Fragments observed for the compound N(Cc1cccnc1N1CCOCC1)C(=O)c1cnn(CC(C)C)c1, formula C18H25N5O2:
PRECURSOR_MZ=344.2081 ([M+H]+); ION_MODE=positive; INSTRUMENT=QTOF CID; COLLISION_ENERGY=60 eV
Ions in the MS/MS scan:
strong (>30%): 92.050 95.025 121.077 133.077
medium (5-30%): 78.035 85.053 94.066 119.061 131.061 147.092 149.071 149.108
Collision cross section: 193.1
